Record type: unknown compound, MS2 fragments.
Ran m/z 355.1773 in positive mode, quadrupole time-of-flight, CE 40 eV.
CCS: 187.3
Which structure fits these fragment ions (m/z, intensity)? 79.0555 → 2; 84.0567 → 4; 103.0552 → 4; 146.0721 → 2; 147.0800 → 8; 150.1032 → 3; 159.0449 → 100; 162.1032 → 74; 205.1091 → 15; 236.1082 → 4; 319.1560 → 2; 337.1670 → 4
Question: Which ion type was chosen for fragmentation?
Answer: [M+H]+
Question: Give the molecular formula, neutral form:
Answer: C19H22N4O3
Question: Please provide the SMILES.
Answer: Cc1c(C(=O)NCC2CC(c3nncn3C)CC2O)oc2ccccc12
